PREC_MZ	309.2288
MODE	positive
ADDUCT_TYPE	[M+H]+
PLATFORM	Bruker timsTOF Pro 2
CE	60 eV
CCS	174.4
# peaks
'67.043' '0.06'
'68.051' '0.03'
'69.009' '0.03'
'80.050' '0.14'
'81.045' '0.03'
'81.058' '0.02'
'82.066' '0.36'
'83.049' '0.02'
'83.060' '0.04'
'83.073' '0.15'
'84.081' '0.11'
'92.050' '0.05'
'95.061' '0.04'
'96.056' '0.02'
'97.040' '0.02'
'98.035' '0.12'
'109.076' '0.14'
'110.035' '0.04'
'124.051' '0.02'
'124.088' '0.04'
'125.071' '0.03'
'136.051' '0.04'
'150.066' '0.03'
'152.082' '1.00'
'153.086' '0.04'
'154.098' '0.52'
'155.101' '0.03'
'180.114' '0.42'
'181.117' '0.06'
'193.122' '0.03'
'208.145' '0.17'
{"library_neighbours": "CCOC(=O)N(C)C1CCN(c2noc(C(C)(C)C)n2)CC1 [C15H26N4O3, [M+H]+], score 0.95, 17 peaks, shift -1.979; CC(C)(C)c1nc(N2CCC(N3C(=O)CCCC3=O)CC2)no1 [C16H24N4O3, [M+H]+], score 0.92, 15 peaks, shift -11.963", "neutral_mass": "308.2212", "candidate_formulas": "C16H28N4O2 (+1.0 ppm), C11H29ClN8 (+3.7 ppm), C14H33N2O3P (-4.4 ppm), C14H27F3N4 (+8.9 ppm), C16H33FO2S (+9.7 ppm); 12 CHNOPSFCl formulas within 10 ppm", "formula": "C16H28N4O2", "precursor_ion": "C16H29N4O2+", "smiles": "CC1CN(C2CCN(c3noc(C(C)(C)C)n3)CC2)CCO1"}
